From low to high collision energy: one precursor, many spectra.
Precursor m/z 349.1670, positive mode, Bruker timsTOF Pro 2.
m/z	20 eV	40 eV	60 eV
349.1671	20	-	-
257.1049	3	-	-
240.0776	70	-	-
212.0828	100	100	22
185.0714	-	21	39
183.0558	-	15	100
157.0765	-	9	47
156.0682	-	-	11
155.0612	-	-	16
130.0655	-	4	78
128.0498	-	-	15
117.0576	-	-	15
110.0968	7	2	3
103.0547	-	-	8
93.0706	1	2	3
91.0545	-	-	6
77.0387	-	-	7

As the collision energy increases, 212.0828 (C12H10N3O+) gives way to 183.0558 (C11H7N2O+) as the dominant ion.
ADDUCT: [M+H]+
FORMULA: C20H20N4O2
SMILES: O=C1c2cnn(-c3ccccc3)c2CN1CC(=O)N1C2C=CCC1CC2
